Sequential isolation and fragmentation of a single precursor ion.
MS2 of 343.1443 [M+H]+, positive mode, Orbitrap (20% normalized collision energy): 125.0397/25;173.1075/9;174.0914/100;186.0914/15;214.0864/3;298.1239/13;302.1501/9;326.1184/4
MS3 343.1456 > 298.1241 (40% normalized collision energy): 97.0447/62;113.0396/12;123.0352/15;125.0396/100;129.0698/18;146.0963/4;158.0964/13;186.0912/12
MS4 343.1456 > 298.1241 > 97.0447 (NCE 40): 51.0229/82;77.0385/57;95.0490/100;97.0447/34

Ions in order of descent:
C19H20FN2O3+ -(CH3NO)-> C18H17FNO2+ -(C12H11NO2)-> C6H6F+
formula: C19H19FN2O3
smiles: O=C(COc1ccc(F)cc1)NC1CCC(=O)NC1c1ccccc1
name: rac-2-(4-fluorophenoxy)-N-[(2R,3S)-6-oxo-2-phenylpiperidin-3-yl]acetamide
